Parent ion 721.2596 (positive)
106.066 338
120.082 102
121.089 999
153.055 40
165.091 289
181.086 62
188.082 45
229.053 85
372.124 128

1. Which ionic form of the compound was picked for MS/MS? [2M+Na]+
2. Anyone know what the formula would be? C18H23NO4S
3. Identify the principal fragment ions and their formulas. 372.124 C18H23NNaO4S+, 165.091 C10H13O2+, 121.089 C8H11N+, 120.082 C8H10N+, 106.066 C7H8N+
4. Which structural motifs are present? aniline nitrogen; sulfonamide; benzene ring
5. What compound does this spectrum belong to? 3,4-diethoxy-N-ethyl-N-phenylbenzene-1-sulfonamide
6. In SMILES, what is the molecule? CCOc1ccc(S(=O)(=O)N(CC)c2ccccc2)cc1OCC
7. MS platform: Bruker timsTOF Pro 2
8. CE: 60 eV
9. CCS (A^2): 273.2
